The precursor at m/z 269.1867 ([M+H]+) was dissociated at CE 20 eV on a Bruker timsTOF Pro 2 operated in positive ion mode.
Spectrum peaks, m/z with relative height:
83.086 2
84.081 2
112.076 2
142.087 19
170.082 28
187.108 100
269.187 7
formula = C14H24N2O3
fragments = 187.108 C8H15N2O3+, 170.082 C8H12NO3+, 142.087 C7H12NO2+
rdbe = 4
smiles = C1CCCC(OCC(=O)N2CCC(C(N)=O)CC2)C1
name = 1-[2-(cyclohexyloxy)acetyl]piperidine-4-carboxamide
